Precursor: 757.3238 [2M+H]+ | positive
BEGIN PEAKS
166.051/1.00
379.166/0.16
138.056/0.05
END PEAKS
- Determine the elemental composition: C22H22N2O4
- Assign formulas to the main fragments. 379.166 C22H23N2O4+; 166.051 C8H8NO3+; 138.056 C7H8NO2+
- Give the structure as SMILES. COc1ccc(-c2ccc(CNC(=O)Cn3c(C)cc(O)cc3=O)cc2)cc1
- Instrument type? Bruker timsTOF Pro 2
- Collision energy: 20/40/60 eV combined
- CCS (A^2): 263.6
